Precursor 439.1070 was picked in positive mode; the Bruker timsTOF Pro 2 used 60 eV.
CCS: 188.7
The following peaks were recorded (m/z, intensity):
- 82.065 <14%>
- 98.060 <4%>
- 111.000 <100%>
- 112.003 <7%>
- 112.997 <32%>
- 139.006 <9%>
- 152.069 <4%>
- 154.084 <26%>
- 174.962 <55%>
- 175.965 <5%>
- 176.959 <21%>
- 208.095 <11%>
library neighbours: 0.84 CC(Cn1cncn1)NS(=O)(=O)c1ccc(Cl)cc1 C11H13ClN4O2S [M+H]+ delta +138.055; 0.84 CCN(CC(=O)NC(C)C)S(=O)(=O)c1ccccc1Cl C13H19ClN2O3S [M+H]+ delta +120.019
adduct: [M+H]+
candidate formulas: C18H22ClF3N2O3S (+1.3 ppm), C24H23ClN2S2 (+1.4 ppm), C13H23ClN8O3S2 (-5.9 ppm), C18H19ClF4N2O4 (+6.3 ppm), C26H21Cl2FO (+10.0 ppm); 305 CHNOPSFCl formulas within 10 ppm
formula: C18H22ClF3N2O3S
fragments: 208.095 C9H13F3NO+, 154.084 C6H11F3N+, 152.069 C6H9F3N+, 98.060 C5H8NO+, 82.065 C5H8N+
rdbe: 7
groups: amide; sulfonamide; benzene ring; piperidine; trifluoromethyl; aryl chloride
smiles: O=C(C1CCN(S(=O)(=O)c2ccc(Cl)cc2)CC1)N1CCCC(C(F)(F)F)C1
